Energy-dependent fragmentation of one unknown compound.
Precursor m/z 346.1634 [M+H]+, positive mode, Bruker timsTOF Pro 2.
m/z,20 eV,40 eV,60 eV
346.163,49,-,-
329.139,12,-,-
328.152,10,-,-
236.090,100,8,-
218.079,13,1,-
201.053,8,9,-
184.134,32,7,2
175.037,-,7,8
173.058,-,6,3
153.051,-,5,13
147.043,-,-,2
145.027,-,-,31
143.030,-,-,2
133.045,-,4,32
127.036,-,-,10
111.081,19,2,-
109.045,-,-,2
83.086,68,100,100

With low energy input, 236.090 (C10H13F3NO2+) is the prominent product ion; with high energy input, 83.086 (C6H11+) is.
{"fragments": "329.139 C17H20F3O3+, 328.152 C17H21F3NO2+, 236.090 C10H13F3NO2+, 218.079 C10H11F3NO+, 184.134 C10H18NO2+, 153.051 C9H7F2+, 145.027 C7H4F3+, 127.036 C7H5F2+", "formula": "C17H22F3NO3", "smiles": "C1CCC(C(=O)NCC(O)COc2ccc(C(F)(F)F)cc2)CC1", "name": "N-{2-hydroxy-3-[4-(trifluoromethyl)phenoxy]propyl}cyclohexanecarboxamide"}
